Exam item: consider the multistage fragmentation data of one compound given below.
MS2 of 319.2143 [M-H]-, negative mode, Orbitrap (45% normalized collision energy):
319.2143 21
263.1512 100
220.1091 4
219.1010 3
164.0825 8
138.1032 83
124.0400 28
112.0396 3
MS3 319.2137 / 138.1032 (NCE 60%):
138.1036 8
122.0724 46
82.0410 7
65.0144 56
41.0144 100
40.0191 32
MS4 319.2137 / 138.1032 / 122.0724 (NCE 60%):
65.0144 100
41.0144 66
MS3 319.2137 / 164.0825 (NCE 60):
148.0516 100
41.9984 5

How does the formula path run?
C17H27N4O2-, minus C10H15NO2 gives C7H12N3-, minus CH4 gives C6H8N3-
C17H27N4O2-, minus C9H17NO gives C8H10N3O-
- Top-ranked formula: C17H28N4O2
- Can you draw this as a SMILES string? C1(=O)CC(C(=O)Nc2cc(C(C)(C)C)nn2C(C)(C)C)CN1C
